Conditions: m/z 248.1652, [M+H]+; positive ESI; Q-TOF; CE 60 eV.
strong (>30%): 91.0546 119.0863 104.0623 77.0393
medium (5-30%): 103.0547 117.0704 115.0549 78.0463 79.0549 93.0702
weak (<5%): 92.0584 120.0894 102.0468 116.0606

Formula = C15H21NO2
Smiles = Cc1ccc(CN2CCC(C(=O)O)CC2)cc1C
Name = 1-[(3,4-dimethylphenyl)methyl]piperidine-4-carboxylic acid
